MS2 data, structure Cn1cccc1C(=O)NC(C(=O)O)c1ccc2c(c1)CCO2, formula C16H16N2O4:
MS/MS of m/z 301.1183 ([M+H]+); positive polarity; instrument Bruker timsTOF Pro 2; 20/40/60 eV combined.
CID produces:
121.075 24
135.056 25
168.092 23
177.053 27
177.058 74
255.113 100
256.098 36
CCS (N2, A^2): 252.4
